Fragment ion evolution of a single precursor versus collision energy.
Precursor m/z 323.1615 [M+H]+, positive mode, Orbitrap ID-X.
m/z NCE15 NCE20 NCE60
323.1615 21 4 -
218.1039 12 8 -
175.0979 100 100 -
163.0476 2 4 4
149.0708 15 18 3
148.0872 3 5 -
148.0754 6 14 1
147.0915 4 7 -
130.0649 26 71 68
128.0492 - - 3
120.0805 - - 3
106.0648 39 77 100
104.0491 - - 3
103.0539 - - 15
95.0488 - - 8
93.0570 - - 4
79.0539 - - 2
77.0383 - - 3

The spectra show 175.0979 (C9H11N4+) as the strongest signal at low energy, with 106.0648 (C7H8N+) taking its place at high energy.
fragments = 218.1039 C10H12N5O+, 175.0979 C9H11N4+, 149.0708 C8H9N2O+, 106.0648 C7H8N+
formula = C17H18N6O
smiles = O=C(NCCc1ccncc1)NCc1cn(-c2ccccc2)nn1
